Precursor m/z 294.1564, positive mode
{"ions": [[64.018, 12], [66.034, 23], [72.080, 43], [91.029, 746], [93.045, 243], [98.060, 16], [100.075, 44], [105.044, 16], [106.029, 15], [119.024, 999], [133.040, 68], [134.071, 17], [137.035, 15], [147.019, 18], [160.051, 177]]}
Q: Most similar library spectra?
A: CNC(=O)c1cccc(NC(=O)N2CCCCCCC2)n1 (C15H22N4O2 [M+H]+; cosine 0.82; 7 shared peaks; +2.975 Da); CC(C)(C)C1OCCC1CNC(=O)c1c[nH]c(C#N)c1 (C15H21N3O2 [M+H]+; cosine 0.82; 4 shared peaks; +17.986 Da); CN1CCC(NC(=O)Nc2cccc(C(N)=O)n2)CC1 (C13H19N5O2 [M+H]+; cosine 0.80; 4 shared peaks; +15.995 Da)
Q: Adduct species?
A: [M+H]+
Q: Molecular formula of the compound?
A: C13H19N5O3
Q: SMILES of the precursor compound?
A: C(NC(=O)Nc1cccc(C(=O)NC)n1)C(C)(C)C(N)=O
Q: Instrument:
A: Bruker timsTOF Pro 2
Q: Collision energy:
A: 60 eV
Q: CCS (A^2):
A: 169.0
